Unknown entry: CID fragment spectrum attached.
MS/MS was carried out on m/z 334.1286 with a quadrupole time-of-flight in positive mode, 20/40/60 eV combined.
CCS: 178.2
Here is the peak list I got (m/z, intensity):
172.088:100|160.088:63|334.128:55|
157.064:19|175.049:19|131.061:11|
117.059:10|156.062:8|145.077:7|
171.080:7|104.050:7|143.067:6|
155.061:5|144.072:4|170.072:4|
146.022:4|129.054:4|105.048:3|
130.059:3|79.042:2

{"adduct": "[M+H]+", "formula": "C16H14F3N5", "smiles": "Cn1cc(CNc2cc(C(F)(F)F)ccn2)c(-c2ccncc2)n1"}
